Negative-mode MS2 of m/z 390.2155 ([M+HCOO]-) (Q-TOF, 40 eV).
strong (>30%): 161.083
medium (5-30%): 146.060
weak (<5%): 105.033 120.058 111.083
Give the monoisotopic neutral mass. 345.2165
Which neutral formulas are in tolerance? C13H30F3N5S (-0.3 ppm), C15H28FN5O3 (-0.9 ppm), C18H27N5O2 (+2.4 ppm), C15H31ClF3N3 (+4.2 ppm), C16H26F3N5 (+9.5 ppm); 18 CHNOPSFCl formulas within 10 ppm
Anyone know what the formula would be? C18H27N5O2
Compute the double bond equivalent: 8
SMILES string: Cc1nn(C)c2ncc(NC(=O)NCCOC3CCCCC3C)cc12
What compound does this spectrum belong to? 3-{1,3-dimethyl-1H-pyrazolo[3,4-b]pyridin-5-yl}-1-{2-[(2-methylcyclohexyl)oxy]ethyl}urea
